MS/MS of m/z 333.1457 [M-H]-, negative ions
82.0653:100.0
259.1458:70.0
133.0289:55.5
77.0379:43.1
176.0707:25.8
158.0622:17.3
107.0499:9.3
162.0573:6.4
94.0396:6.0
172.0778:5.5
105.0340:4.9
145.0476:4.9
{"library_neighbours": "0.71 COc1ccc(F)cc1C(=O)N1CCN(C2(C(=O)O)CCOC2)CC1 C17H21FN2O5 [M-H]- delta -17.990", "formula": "C17H22N2O5", "fragments": "259.1458 C15H19N2O2-, 158.0622 C10H8NO-, 133.0289 C8H5O2-, 107.0499 C7H7O-, 82.0653 C5H8N-", "smiles": "COc1ccccc1C(=O)N1CCN(C2(C(=O)O)CCOC2)CC1", "name": "3-[4-(2-methoxybenzoyl)piperazin-1-yl]oxolane-3-carboxylic acid", "instrument": "Bruker timsTOF Pro 2", "collision_energy": "40 eV", "ccs": "203.7"}
